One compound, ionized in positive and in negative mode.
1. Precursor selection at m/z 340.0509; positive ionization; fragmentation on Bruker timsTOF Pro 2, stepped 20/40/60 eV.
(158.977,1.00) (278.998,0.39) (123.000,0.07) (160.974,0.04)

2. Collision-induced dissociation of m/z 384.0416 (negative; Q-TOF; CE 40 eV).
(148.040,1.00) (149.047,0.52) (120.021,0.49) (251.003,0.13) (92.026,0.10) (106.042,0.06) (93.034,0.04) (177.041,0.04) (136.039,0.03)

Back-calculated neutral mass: 339.0436 from 340.0509 as [M+H]+, 339.0434 from 384.0416 as [M+HCOO]-.
Question: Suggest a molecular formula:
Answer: C16H15Cl2NO3
Question: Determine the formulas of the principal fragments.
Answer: from the [M+HCOO]- precursor, 251.003 C13H9Cl2O-; 148.040 C8H6NO2-; 136.039 C7H6NO2-; 93.034 C6H5O-
Question: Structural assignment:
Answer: O=C(NCCO)c1ccc(OCc2ccc(Cl)c(Cl)c2)cc1
